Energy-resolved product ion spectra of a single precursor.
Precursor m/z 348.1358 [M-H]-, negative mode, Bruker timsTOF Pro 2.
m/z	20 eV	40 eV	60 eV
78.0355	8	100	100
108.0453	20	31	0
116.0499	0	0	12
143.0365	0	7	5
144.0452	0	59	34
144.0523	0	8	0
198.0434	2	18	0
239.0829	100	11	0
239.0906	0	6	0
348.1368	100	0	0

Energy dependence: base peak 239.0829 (C14H11N2O2-) at low CE -> 78.0355 (C5H4N-) at high CE.
Label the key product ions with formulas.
239.0829 C14H11N2O2-, 198.0434 C11H6N2O2-, 144.0452 C9H6NO-, 116.0499 C8H6N-, 108.0453 C6H6NO-, 78.0355 C5H4N-
Which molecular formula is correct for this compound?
C20H19N3O3
Structure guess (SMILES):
O=C(c1cccc2ccc(O)nc12)N1CCC(OCc2ccncc2)C1
